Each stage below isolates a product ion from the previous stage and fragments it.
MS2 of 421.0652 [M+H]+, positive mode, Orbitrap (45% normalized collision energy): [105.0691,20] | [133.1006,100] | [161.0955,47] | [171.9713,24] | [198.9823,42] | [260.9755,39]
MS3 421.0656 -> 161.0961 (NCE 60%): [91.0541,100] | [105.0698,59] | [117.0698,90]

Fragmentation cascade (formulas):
C19H19Cl2N4OS+ -(C8H6Cl2N4S)-> C11H13O+
Neutral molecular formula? C19H18Cl2N4OS
Structure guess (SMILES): C(=O)(CSc1nnc(-c2ccc(Cl)cc2Cl)n1N)c1c(C)cc(C)cc1C
